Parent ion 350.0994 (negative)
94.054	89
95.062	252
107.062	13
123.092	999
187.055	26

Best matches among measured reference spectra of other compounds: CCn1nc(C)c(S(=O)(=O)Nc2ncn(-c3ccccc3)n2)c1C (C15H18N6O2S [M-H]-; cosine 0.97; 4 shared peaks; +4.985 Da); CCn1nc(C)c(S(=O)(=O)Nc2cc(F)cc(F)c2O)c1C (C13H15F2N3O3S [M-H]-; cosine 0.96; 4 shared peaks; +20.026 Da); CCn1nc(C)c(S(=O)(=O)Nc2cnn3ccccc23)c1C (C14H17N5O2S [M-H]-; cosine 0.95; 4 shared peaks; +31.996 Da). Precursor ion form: [M-H]-. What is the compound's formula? C13H19F2N3O4S. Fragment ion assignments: 123.092 C7H11N2-. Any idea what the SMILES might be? CCn1nc(C)c(S(=O)(=O)N2CCC(C(=O)O)C(F)(F)C2)c1C. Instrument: Bruker timsTOF Pro 2. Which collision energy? 60 eV. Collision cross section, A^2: 171.8.
